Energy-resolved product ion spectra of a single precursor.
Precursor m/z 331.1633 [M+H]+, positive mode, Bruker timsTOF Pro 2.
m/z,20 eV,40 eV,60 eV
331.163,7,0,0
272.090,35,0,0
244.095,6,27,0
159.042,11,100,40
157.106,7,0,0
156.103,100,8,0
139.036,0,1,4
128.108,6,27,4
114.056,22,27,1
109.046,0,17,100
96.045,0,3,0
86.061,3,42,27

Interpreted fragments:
272.090 C13H13F3NO2+; 244.095 C12H13F3NO+; 159.042 C8H6F3+; 156.103 C8H14NO2+; 128.108 C7H14NO+; 114.056 C5H8NO2+; 86.061 C4H8NO+
Provide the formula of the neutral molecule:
C16H21F3N2O2
Tentative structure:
CC(C)NC(=O)CCCC(=O)NC(c1ccccc1)C(F)(F)F
Common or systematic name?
N-(propan-2-yl)-N'-(2,2,2-trifluoro-1-phenylethyl)pentanediamide
